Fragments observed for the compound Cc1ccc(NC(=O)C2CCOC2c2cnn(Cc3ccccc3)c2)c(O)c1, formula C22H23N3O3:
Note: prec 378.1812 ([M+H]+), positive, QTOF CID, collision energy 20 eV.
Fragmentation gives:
(91.055 20), (137.072 4), (139.087 9), (150.056 4), (159.092 8), (202.087 18), (220.098 20), (229.134 30), (255.113 4), (292.145 4), (360.171 5), (378.182 100).
